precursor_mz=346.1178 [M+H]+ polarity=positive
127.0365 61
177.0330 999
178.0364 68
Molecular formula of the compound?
C15H15F4N3O2
Which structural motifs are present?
lactam, tertiary amine, benzene ring, piperazine, trifluoromethyl, aryl fluoride
SMILES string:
O=C1NCC2CN(Cc3ccc(F)cc3C(F)(F)F)CCN2C1=O
Instrument:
Bruker timsTOF Pro 2
Collision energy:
40 eV
CCS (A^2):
174.5
